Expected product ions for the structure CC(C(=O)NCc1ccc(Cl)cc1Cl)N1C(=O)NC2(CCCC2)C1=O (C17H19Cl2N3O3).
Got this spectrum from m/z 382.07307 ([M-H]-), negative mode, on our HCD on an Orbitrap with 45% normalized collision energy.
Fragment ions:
big peaks (30-100%) at m/z 153.06635.
mid-size peaks (5-30%) at m/z 181.09767; 41.99809.
small peaks (0-5%) at m/z 97.04026.
